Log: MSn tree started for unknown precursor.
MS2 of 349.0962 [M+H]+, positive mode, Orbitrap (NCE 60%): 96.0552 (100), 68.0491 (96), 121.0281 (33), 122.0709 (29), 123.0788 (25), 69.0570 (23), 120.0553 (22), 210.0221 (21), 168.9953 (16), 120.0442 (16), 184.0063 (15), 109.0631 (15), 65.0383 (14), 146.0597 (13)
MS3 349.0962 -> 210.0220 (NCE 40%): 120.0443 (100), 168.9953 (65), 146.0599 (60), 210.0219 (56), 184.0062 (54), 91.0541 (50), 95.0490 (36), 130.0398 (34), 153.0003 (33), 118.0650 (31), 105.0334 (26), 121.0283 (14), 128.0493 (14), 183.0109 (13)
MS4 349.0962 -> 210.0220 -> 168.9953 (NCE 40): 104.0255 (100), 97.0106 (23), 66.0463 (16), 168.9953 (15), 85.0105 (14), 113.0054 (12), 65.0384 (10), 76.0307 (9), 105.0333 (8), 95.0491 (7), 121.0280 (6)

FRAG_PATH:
C15H17N4O4S+ -(C6H9N3O)-> C9H8NO3S+ -(C2H3N)-> C7H5O3S+
Formula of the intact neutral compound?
C15H16N4O4S
Structural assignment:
O=C(O)c1ccccc1S(=O)(=O)N1CCN(c2cnccn2)CC1
